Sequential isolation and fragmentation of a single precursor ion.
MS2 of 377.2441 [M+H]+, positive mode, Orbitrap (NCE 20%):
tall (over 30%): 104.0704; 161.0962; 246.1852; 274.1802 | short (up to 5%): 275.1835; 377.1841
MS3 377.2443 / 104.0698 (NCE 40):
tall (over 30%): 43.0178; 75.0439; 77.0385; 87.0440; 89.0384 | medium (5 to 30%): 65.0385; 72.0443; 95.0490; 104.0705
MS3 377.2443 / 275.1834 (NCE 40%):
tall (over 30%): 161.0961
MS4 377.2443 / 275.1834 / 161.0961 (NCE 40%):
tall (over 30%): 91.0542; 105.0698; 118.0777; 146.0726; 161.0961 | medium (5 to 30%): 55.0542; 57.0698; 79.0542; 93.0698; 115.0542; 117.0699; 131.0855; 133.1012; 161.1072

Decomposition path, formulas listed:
C21H33N2O4+, minus C17H23NO2 gives C4H10NO2+
Q: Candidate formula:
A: C21H32N2O4
Q: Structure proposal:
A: COC(=O)CCNC(=O)C(CC(C)C)NC(=O)c1ccc(C(C)(C)C)cc1
